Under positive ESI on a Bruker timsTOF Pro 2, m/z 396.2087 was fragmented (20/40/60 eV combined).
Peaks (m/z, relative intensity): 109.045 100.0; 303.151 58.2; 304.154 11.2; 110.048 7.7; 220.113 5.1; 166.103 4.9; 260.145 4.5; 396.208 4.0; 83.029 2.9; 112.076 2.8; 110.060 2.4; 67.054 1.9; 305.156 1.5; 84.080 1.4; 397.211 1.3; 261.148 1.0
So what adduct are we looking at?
[M+H]+
Give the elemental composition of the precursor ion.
C23H27FN3O2+
Can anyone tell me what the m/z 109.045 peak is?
C7H6F+
Elemental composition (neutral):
C23H26FN3O2
Anyone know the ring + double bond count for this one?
12
Substructures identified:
amide; urea; benzene ring; piperidine; aryl fluoride
Structure, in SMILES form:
O=C(Nc1ccccc1)N1CCC(C(=O)N(Cc2ccc(F)cc2)C2CC2)CC1
